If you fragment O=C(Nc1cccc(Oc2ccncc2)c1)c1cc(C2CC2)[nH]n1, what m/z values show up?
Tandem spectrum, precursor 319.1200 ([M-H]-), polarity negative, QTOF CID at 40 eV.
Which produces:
  65.0146;40
  94.0302;506
  107.0620;999
  185.0717;210
  209.0720;230
  211.0525;253
  276.1147;170
